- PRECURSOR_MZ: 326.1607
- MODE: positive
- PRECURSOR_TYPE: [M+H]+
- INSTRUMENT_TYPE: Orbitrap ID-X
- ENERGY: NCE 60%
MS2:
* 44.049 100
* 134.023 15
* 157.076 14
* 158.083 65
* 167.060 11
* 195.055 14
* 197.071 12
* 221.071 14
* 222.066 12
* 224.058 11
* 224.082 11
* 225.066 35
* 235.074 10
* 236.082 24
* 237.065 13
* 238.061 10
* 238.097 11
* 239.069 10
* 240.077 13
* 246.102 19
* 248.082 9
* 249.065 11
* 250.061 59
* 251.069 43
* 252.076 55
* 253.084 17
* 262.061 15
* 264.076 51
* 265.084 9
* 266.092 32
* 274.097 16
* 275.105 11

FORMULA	C17H19N5O2
FRAGMENTS	250.061 C14H8N3O2+; 158.083 C10H10N2+; 44.049 C2H6N+
CLASS	Organoheterocyclic compounds > Isoquinolines and derivatives > Isoquinoline quinones
SMILES	NCCNc1ccc(NCCN)c2c1C(=O)c1ccncc1C2=O
NAME	Pixantrone
